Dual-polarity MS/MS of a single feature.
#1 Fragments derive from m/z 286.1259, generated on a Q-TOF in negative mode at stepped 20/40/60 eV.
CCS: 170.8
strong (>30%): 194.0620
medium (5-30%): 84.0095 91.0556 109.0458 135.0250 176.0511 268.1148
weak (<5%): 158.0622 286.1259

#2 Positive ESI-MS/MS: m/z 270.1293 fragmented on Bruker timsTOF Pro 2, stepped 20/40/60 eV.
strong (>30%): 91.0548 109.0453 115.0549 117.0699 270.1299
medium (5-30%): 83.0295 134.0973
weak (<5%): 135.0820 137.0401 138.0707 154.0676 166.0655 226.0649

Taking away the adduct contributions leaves 287.1332 from 286.1259 as [M-H]-, 287.1326 from 270.1293 as [M+H-H2O]+.
Q: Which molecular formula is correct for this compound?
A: C17H18FNO2
Q: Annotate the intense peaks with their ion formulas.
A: from the [M-H]- precursor, 268.1148 C17H15FNO-; 194.0620 C10H9FNO2-; 135.0250 C8H4FO-; 109.0458 C7H6F-; 84.0095 C3H2NO2-
Q: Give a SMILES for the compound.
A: O=C(Cc1ccc(F)cc1)NCC(O)Cc1ccccc1
